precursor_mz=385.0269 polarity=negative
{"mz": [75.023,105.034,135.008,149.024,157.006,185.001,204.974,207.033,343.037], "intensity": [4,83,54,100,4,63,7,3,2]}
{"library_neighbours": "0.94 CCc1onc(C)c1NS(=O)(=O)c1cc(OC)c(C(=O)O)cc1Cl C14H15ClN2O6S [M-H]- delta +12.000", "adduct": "[M-H]-", "neutral_mass": "386.0339", "formula": "C15H15ClN2O6S", "fragments": "204.974 C7H6ClO3S-; 185.001 C8H6ClO3-; 149.024 C8H5O3-; 135.008 C7H3O3-; 105.034 C7H5O-", "name": "5-chloro-4-[(5-cyclopropyl-3-methyl-1,2-oxazol-4-yl)sulfamoyl]-2-methoxybenzoic acid", "smiles": "COc1cc(S(=O)(=O)Nc2c(C)noc2C2CC2)c(Cl)cc1C(=O)O", "instrument": "Bruker timsTOF Pro 2", "collision_energy": "40 eV", "ccs": "187.5"}
